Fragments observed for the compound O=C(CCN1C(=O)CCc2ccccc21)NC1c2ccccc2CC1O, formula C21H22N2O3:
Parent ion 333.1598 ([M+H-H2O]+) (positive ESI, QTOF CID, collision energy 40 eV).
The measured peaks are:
strong (>30%): 115.0549 132.0816 186.0923
medium (5-30%): 133.0659 148.0765
weak (<5%): 128.0630 141.0696 169.0649
CCS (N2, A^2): 188.9
